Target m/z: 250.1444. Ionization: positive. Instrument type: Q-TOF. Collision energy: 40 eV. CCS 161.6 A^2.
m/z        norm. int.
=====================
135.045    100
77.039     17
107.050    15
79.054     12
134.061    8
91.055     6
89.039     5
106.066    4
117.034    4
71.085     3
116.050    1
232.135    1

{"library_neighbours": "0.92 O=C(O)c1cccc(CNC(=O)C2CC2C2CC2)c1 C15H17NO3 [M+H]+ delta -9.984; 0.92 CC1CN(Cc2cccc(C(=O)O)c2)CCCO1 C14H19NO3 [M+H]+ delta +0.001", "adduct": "[M+H]+", "formula": "C14H19NO3", "precursor_ion": "C14H20NO3+", "fragments": "135.045 C8H7O2+; 134.061 C8H8NO+; 107.050 C7H7O+; 106.066 C7H8N+; 91.055 C7H7+; 89.039 C7H5+; 79.054 C6H7+; 77.039 C6H5+", "diagnostic_ions": "91.055 = benzyl/tropylium; 77.039 = phenyl", "groups": "carboxylic acid, amide, benzene ring", "name": "3-[(2,3-dimethylbutanamido)methyl]benzoic acid", "smiles": "O=C(O)c1cccc(CNC(=O)C(C)C(C)C)c1"}
